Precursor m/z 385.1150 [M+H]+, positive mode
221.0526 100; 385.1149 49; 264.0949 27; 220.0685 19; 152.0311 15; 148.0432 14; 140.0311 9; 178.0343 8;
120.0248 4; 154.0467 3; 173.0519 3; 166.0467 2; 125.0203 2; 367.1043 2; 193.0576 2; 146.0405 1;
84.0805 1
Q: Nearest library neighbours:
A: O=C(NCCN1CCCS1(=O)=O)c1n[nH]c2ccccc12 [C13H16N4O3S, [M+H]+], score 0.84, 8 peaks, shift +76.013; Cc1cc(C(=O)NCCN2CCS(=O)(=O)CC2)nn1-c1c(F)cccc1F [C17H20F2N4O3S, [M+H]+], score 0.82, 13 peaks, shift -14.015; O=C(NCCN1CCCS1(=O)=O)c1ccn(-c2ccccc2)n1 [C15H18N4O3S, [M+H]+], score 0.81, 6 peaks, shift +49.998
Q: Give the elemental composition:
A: C16H18F2N4O3S
Q: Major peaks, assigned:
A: 264.0949 C13H12F2N3O+, 221.0526 C11H7F2N2O+, 220.0685 C11H8F2N3+
Q: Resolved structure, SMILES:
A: Cc1cc(C(=O)NCCN2CCCS2(=O)=O)nn1-c1c(F)cccc1F
Q: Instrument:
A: Bruker timsTOF Pro 2
Q: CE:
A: stepped 20/40/60 eV
Q: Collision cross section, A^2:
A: 184.1
